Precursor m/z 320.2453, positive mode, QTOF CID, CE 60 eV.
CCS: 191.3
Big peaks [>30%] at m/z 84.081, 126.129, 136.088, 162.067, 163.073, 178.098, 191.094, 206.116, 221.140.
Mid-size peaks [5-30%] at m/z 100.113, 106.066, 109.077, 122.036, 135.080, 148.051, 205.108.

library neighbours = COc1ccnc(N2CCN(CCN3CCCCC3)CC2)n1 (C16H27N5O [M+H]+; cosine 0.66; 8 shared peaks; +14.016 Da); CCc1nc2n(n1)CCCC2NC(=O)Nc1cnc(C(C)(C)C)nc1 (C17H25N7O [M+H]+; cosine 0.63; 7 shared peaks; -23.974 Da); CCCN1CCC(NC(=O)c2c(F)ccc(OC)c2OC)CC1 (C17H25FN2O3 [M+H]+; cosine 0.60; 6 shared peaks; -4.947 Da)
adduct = [M+H]+
candidate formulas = C14H30FN5O2 (-1.0 ppm), C17H29N5O (+2.5 ppm), C15H34N3O2P (-2.6 ppm), C16H33NO5 (+6.7 ppm); 7 CHNOPSFCl formulas within 10 ppm
formula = C17H29N5O
precursor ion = C17H30N5O+
diagnostic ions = 84.081 = tetrahydropyridinium (piperidine type)
smiles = c1(NC(=O)NCCN2CCC(C)CC2)cnc(C(C)(C)C)nc1
